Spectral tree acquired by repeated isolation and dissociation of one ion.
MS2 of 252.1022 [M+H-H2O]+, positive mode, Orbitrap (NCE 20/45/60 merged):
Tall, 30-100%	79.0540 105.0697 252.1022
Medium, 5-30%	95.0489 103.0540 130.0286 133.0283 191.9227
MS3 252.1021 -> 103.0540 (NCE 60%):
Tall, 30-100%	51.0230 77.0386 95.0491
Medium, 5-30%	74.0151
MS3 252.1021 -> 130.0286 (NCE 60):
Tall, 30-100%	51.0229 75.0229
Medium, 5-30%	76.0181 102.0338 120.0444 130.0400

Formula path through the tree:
C16H14NO2+ -(C8H7NO2)-> C8H7+
C16H14NO2+ -(C8H10O)-> C8H4NO+
- Molecular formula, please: C16H15NO3
- Known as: Ftaxilide
- Connectivity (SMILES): Cc1cccc(C)c1NC(=O)c1ccccc1C(=O)O
